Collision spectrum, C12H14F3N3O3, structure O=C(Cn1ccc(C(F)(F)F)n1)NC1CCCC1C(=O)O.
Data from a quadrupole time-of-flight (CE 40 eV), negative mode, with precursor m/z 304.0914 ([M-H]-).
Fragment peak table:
[
MZ 110.0615 | i 2
MZ 128.0719 | i 100
MZ 129.0269 | i 16
MZ 135.0182 | i 3
MZ 175.0126 | i 16
MZ 192.0395 | i 6
]
CCS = 166.7
